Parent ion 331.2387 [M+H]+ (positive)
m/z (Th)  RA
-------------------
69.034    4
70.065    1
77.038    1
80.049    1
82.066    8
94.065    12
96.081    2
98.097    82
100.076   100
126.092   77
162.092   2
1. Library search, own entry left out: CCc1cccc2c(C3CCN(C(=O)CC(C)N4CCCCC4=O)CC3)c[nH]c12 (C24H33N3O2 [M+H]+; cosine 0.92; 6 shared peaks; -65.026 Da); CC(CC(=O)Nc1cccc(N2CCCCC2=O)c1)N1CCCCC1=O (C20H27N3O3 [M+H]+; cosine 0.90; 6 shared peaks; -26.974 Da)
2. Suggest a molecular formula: C20H30N2O2
3. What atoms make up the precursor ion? C20H31N2O2+
4. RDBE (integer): 7
5. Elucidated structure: c1ccccc1N(CC(C)(C)C)C(=O)CC(C)N1CCCCC1=O
6. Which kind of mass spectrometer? Bruker timsTOF Pro 2
7. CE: 60 eV
8. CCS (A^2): 184.0
